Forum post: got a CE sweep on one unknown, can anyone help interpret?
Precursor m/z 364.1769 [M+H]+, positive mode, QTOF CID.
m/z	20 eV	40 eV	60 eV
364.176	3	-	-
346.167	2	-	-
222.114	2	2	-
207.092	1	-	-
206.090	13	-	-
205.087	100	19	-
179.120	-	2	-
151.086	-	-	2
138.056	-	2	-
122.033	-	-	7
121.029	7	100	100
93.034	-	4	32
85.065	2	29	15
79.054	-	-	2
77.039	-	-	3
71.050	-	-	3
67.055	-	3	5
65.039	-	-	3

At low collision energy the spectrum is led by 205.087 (C12H13O3+); at high energy, 121.029 (C7H5O2+) takes over.
{"fragments": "205.087 C12H13O3+, 121.029 C7H5O2+, 93.034 C6H5O+, 85.065 C5H9O+", "formula": "C19H25NO6", "smiles": "O=C(O)CC1(NC(=O)c2ccc(OCC3CCCO3)cc2)CCOCC1"}
